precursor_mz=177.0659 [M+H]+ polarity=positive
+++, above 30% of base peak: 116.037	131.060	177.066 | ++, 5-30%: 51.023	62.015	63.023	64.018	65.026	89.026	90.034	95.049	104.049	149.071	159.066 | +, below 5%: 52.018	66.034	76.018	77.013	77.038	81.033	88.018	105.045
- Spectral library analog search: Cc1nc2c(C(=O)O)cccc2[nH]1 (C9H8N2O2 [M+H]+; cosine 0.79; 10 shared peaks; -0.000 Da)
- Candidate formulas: C9H8N2O2 (+0.3 ppm)
- What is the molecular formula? C9H8N2O2
- Assign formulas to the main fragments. 149.071 C8H9N2O+, 131.060 C8H7N2+, 116.037 C7H4N2+, 77.038 C6H5+
- Canonical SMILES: OC(=O)c1cccc2c1ncn2C
- Instrument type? Orbitrap ID-X, MSn scans merged into one pseudo-MS2
- CE: stepped or merged NCE 20/40/60
